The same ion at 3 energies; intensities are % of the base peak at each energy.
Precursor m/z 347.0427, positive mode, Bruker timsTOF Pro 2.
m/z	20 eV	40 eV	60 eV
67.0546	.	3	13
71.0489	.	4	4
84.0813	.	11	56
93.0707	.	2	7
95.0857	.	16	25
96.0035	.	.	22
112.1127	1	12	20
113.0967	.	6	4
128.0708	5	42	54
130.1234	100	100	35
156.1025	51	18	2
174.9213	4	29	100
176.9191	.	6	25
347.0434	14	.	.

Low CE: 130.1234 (C7H16NO+) most intense. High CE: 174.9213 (C5H4BrS+) most intense.
{"adduct": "[M+H]+", "fragments": "174.9213 C5H4BrS+; 156.1025 C8H14NO2+; 130.1234 C7H16NO+; 128.0708 C6H10NO2+; 112.1127 C7H14N+; 96.0035 C5H4S+; 95.0857 C7H11+; 84.0813 C5H10N+", "formula": "C13H19BrN2O2S", "smiles": "O=C(NCc1sccc1Br)N1CCCCC1CCO", "name": "N-[(3-bromothiophen-2-yl)methyl]-2-(2-hydroxyethyl)piperidine-1-carboxamide"}
